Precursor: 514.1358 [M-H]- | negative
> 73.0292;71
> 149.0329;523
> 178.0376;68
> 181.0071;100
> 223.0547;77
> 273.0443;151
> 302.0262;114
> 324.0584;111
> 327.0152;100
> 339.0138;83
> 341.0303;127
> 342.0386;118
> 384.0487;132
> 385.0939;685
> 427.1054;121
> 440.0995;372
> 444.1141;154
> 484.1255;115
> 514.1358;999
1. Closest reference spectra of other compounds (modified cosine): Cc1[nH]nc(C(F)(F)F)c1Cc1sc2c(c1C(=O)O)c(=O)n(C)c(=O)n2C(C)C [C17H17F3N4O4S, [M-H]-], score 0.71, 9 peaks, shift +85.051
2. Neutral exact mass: 515.1450
3. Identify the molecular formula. C21H24F3N5O5S
4. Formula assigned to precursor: C21H23F3N5O5S-
5. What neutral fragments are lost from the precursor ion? CH2O (formaldehyde) to 484.1255
6. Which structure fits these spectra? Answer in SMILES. c1(=O)c2c(C(=O)N3CC(C)(O)CO3)c(Cc3c(C(F)(F)F)n[nH]c3C)sc2n(C(C)C)c(=O)n1C
7. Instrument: Orbitrap ID-X
8. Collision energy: stepped or merged NCE 20/30/60
